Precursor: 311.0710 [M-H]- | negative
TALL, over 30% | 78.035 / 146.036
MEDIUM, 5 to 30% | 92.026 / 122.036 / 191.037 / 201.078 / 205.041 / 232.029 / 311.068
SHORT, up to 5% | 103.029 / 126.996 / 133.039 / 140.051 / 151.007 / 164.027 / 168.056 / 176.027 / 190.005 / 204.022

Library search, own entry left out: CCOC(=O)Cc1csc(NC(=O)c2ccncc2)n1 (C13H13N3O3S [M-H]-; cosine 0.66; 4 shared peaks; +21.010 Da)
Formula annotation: C16H13ClN4O
What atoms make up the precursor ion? C16H12ClN4O-
Which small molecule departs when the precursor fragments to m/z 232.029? C5H5N
Canonical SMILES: Clc1ccccc1-n1cc(C)c(NC(=O)c2cccnc2)n1
Assigned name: N-[1-(2-chlorophenyl)-4-methyl-1H-pyrazol-3-yl]pyridine-3-carboxamide
Instrument: Bruker timsTOF Pro 2
Energy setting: 40 eV
CCS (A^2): 177.7
